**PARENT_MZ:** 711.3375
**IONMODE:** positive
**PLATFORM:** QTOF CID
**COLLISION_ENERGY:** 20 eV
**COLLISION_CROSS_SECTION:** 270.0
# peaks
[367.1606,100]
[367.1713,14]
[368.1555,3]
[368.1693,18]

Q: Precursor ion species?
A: [2M+Na]+
Q: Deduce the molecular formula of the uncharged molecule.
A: C19H24N2O4
